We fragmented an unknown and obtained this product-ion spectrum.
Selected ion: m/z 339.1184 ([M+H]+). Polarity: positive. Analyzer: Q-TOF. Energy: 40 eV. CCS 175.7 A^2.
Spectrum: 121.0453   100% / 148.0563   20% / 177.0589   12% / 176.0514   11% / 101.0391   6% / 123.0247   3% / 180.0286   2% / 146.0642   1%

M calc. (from [M+H]+): 339.1184 - 1.0073 = 338.1111 Da
Formula: C16H19FN2O3S, +3.2 ppm, RDBE 8 (one of 80 candidates at 10 ppm).
Identify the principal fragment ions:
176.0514 C10H7FNO+, loss of C6H13NO2S
148.0563 C9H7FN+, loss of C7H13NO3S
Assign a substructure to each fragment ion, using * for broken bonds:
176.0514 *Cc1coc(-c2ccc(F)cc2)n1
Record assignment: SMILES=CCCNC(=O)C(C)S(=O)Cc1coc(-c2ccc(F)cc2)n1; formula=C16H19FN2O3S
